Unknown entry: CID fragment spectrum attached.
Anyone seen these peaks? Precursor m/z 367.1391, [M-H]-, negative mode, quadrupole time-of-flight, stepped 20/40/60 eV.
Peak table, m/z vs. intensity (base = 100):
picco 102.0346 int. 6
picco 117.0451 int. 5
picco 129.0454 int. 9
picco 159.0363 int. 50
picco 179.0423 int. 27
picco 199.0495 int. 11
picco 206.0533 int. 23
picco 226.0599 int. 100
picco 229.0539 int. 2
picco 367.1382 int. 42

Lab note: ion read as [M-H]-, so M = 367.1391 + 1.0073 = 368.1464 Da.
Got 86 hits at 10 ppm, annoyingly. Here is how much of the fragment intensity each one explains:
C18H23F2N2O2P -0.4 ppm, 100%
C17H19F3N4O2 +1.0 ppm, 100%
C13H21N8O3P -2.8 ppm, 100%
C15H24N6OS2 +2.9 ppm, 100%
Coverage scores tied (C17H19F3N4O2, C13H21N8O3P); formula set to C17H19F3N4O2 (+1.0 ppm, RDBE 9).
Top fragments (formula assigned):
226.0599 C10H7F3N3-, loss of C7H11NO2
206.0533 C10H6F2N3-, loss of C7H12FNO2
Bond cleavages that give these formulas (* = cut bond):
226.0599 *Nc1cnn(-c2ccccc2)c1C(F)(F)F
With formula C17H19F3N4O2, the structure that explains the spectrum is CC1(C)C(O)CC1NC(=O)Nc1cnn(-c2ccccc2)c1C(F)(F)F.
